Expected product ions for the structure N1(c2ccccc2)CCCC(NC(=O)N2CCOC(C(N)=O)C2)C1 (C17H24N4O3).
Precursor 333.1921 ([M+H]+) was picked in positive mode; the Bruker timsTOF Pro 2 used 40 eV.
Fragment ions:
|m/z (Th)|Intensity|
|---|---|
|160.1127|100|
|203.1185|27|
|132.0812|17|
|158.0971|8|
|86.0608|8|
|104.0499|5|
|106.0656|2|
|118.0653|2|
|131.0796|2|
